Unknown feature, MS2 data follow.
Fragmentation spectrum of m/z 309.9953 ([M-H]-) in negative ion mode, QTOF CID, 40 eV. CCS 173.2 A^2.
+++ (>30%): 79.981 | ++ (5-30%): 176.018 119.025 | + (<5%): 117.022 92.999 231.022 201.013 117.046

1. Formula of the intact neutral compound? C11H9N3O4S2
2. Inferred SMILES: Cc1oc(-c2nc(-c3cccs3)no2)cc1S(N)(=O)=O
